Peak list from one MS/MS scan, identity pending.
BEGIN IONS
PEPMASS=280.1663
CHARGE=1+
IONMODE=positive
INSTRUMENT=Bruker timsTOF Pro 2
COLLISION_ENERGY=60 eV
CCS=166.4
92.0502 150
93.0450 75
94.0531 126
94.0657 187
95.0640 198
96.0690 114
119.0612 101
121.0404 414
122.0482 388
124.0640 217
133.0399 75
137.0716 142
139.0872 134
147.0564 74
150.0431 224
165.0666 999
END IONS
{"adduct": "[M+H]+", "formula": "C14H21N3O3", "smiles": "Cc1cc(=O)n(C)cc1NC(=O)NC(C)C1CCCO1"}
